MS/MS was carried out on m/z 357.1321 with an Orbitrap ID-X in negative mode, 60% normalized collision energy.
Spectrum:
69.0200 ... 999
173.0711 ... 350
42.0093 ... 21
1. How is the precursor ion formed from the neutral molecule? [M+HCOO]-
2. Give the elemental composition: C15H16N6O2
3. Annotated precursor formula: C16H17N6O4-
4. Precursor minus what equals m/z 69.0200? C15H16N2O4
5. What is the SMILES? Cc1cc(=O)[nH]c2cc(NC(=O)CCCn3cnnn3)ccc12
